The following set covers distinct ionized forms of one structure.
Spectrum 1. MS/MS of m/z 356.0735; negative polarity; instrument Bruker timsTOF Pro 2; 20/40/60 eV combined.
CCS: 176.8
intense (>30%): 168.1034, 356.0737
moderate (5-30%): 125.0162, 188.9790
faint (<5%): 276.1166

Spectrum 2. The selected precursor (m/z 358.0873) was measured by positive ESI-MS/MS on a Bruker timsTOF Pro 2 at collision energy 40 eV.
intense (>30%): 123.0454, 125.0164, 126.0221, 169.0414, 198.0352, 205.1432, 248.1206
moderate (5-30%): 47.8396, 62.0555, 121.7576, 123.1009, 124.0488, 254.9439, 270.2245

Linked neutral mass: 357.0808 from 356.0735 as [M-H]-; 357.0800 from 358.0873 as [M+H]+
Q: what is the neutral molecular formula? C16H20ClNO4S. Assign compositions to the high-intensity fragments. from the [M-H]- precursor, 188.9790 C7H6ClO2S-, 168.1034 C9H14NO2-, 125.0162 C7H6Cl-. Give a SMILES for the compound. O=C(O)C1CC2CCCCC2N1S(=O)(=O)Cc1ccccc1Cl.
